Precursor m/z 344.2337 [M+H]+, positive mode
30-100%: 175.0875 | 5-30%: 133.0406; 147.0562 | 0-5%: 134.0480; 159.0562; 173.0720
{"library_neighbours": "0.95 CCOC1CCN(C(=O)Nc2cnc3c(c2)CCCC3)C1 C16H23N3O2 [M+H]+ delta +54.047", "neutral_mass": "343.2260", "formula": "C20H29N3O2", "smiles": "O=C(Nc1cnc2c(c1)CCCC2)N1CCC(O)C(C2CCCC2)C1", "instrument": "Bruker timsTOF Pro 2", "collision_energy": "60 eV", "ccs": "193.3"}
